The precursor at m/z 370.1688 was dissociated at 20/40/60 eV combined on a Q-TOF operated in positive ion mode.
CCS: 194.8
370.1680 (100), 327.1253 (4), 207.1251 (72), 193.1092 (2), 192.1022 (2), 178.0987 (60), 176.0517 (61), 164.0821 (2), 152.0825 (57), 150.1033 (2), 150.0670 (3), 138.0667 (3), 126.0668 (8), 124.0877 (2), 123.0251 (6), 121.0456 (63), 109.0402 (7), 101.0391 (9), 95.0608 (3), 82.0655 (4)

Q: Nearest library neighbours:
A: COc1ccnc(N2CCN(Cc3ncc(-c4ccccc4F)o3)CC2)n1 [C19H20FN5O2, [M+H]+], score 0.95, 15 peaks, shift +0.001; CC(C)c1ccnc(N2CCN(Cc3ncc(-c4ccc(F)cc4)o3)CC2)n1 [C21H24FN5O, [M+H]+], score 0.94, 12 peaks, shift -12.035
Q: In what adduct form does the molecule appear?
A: [M+H]+
Q: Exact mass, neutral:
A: 369.1601
Q: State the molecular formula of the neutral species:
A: C19H20FN5O2
Q: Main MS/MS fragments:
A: 327.1253 C17H16FN4O2+, 176.0517 C10H7FNO+, 109.0402 C5H5N2O+, 82.0655 C5H8N+
Q: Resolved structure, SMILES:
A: COc1ccnc(N2CCN(Cc3ncc(-c4ccc(F)cc4)o3)CC2)n1
Q: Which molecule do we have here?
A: 2-(4-{[5-(4-fluorophenyl)-1,3-oxazol-2-yl]methyl}piperazin-1-yl)-4-methoxypyrimidine
